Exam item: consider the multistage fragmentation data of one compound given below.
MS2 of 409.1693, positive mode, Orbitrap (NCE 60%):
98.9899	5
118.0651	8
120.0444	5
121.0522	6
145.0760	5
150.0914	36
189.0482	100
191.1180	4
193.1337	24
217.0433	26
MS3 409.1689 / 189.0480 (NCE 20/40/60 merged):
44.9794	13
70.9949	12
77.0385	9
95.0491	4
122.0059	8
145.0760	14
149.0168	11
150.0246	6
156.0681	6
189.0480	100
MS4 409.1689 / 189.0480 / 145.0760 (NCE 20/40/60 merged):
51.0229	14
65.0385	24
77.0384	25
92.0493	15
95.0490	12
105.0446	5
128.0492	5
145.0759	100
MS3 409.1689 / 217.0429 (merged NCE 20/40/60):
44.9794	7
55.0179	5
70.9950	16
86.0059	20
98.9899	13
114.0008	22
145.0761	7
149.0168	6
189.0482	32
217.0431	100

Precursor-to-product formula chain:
C22H25N4O2S+, minus C12H16N2O2 gives C10H9N2S+, minus CS gives C9H9N2+
C22H25N4O2S+, minus C11H16N2O gives C11H9N2OS+
Adduct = [M+H]+
Formula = C22H24N4O2S
Smiles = COc1ccccc1N1CCN(C(=O)Cc2csc(Nc3ccccc3)n2)CC1
